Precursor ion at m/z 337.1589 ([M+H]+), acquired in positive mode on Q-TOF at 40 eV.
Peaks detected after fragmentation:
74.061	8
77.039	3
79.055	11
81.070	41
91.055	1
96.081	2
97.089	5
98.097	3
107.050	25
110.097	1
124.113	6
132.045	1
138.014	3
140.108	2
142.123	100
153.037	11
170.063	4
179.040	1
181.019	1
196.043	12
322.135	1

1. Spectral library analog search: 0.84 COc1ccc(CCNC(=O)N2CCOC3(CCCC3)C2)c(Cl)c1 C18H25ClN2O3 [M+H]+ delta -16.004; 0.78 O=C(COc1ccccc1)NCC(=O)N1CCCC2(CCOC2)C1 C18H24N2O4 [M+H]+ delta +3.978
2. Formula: C17H24N2O3S
3. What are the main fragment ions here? 196.043 C9H10NO2S+, 142.123 C8H16NO+, 107.050 C7H7O+, 81.070 C6H9+, 79.055 C6H7+
4. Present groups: urea, benzene ring, morpholine
5. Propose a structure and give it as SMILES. CS(=O)c1ccc(CNC(=O)N2CCOC3(CCCC3)C2)cc1
6. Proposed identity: N-[(4-methanesulfinylphenyl)methyl]-6-oxa-9-azaspiro[4.5]decane-9-carboxamide
